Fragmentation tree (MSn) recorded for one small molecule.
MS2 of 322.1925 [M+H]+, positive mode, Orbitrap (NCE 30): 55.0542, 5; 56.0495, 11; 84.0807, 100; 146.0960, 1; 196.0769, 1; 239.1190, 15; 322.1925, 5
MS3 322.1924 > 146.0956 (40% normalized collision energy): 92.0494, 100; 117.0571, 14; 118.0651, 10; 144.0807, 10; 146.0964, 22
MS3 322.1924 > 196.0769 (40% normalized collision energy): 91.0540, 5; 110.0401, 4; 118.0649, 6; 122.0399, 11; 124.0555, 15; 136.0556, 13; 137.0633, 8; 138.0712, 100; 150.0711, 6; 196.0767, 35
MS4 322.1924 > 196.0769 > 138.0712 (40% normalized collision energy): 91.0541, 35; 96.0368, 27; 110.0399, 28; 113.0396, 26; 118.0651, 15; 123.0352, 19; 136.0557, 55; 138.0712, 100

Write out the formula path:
C17H25FN3O2+ -(C7H13FN2O2)-> C10H12N+
- Based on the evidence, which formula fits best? C17H24FN3O2
- Give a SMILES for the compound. O=C(COC1CCNCC1)N1CCN(c2ccc(F)cc2)CC1
